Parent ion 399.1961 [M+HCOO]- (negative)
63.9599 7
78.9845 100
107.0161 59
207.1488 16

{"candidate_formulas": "C18H30N2O3S (+0.5 ppm), C18H28ClFN4 (-2.1 ppm), C11H27FN8O2S (+4.9 ppm); 42 CHNOPSFCl formulas within 10 ppm", "formula": "C18H30N2O3S", "smiles": "O=S1(=O)CC(NC(=O)NCC2C3CC4CC(C3)CC2C4)CCC1C", "name": "1-[(adamantan-2-yl)methyl]-3-(6-methyl-1,1-dioxo-1lambda6-thian-3-yl)urea", "instrument": "Bruker timsTOF Pro 2", "collision_energy": "60 eV", "ccs": "202.4"}
